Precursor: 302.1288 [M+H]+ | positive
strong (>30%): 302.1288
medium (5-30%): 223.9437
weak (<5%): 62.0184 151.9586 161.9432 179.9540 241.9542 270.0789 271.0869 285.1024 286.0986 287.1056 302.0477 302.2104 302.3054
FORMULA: C19H15N3O
PRECURSOR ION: C19H16N3O+
NEUTRAL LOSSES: CH3 (a methyl radical) to 287.1056
GROUPS: methoxy, nitrile, benzene ring, pyridine
SMILES: COc1nc(N)c(C#N)c(-c2ccccc2)c1-c1ccccc1
INSTRUMENT: Orbitrap ID-X
COLLISION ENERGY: NCE 20%
